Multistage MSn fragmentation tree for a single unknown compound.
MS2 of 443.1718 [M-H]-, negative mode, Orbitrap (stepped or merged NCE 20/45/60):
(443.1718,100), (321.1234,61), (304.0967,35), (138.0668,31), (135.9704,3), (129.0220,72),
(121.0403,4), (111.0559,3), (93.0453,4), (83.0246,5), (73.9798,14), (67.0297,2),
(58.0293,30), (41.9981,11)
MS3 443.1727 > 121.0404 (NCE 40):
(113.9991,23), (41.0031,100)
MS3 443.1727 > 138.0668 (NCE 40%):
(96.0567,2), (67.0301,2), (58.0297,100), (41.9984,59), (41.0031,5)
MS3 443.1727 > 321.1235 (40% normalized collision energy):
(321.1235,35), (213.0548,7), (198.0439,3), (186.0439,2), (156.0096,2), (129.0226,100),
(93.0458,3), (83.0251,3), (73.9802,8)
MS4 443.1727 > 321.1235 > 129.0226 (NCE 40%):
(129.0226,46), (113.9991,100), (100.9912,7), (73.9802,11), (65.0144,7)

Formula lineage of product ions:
C20H24ClN8O2- -(C14H19ClN6O)-> C6H5N2O-
C20H24ClN8O2- -(C14H16ClN5O)-> C6H8N3O-
C20H24ClN8O2- -(C6H6N2O)-> C14H18ClN6O- -(C9H12N4O)-> C5H6ClN2-
formula: C20H25ClN8O2
smiles: c1(Cl)c(CC)n[nH]c1C(=O)N1CC(NC(=O)CCc2cn[nH]c2)C(c2cnn(C)c2)C1
